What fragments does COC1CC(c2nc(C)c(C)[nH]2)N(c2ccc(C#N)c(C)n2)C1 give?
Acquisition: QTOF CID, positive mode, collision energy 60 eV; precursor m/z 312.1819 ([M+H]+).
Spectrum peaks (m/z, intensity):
147.0920 100
158.0716 96
117.0450 56
184.0873 46
131.0609 41
132.0683 38
90.0342 32
CCS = 179.4
